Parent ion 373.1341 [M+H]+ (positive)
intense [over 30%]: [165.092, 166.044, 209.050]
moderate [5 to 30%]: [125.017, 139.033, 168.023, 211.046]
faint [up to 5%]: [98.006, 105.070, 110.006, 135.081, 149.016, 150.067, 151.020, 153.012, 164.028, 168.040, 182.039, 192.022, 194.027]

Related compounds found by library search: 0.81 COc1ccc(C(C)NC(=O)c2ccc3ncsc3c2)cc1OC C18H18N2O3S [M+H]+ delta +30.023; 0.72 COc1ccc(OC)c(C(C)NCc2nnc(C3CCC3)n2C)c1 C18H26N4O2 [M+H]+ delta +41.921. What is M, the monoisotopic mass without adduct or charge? 372.1256. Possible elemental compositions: C20H21ClF4 (+0.1 ppm), C18H20N4O3S (+3.3 ppm), C10H21F5N4O3S (+3.7 ppm), C10H19ClF2N8O3 (+8.5 ppm), C16H19F3N4OS (+9.8 ppm); 112 CHNOPSFCl formulas within 10 ppm. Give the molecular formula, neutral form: C18H20N4O3S. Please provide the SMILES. COc1ccc(C(C)NC(=O)c2cnc(-c3cnn(C)c3)s2)c(OC)c1. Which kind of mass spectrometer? Bruker timsTOF Pro 2. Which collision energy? 40 eV. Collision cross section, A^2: 199.3.
